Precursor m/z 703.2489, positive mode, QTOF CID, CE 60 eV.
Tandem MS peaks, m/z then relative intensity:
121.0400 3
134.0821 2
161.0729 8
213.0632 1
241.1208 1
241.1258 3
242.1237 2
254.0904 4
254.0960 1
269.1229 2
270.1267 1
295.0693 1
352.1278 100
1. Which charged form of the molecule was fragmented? [2M+H]+
2. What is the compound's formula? C17H16F3N3O2
3. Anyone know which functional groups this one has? amide; benzene ring; pyridine; trifluoromethyl
4. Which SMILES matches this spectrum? O=C(Nc1cccc(OCC(F)(F)F)c1)c1ccc(NC2CC2)nc1
